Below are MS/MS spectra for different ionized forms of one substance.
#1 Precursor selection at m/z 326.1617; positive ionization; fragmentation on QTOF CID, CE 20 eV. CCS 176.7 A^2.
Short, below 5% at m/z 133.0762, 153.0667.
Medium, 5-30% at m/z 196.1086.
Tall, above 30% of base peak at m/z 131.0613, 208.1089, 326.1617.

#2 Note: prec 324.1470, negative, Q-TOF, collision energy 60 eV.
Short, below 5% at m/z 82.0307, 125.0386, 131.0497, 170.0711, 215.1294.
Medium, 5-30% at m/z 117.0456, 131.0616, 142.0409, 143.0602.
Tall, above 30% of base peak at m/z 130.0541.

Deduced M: 325.1544 from 326.1617 as [M+H]+; 325.1543 from 324.1470 as [M-H]-.
What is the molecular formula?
C17H19N5O2
Which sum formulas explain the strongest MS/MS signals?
from the [M-H]- precursor, 143.0602 C9H7N2-; 142.0409 C8H4N3-; 131.0616 C8H7N2-; 130.0541 C8H6N2-; 117.0456 C7H5N2-
Deduced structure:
n1oc(C(=O)N2CCN(Cc3nc4ccccc4[nH]3)CC2)cc1C
